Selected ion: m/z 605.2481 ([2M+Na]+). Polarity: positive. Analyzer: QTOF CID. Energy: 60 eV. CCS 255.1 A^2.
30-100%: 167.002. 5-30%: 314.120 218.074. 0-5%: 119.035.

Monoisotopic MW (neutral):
291.1293
Which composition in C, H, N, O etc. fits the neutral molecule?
C16H21NO2S
Elemental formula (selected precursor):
C32H42N2NaO4S2+
Assigned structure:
Cc1cc(CS(=O)Cc2ccc(C(C)(C)C)cc2)no1
What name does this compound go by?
3-{[(4-tert-butylphenyl)methanesulfinyl]methyl}-5-methyl-1,2-oxazole
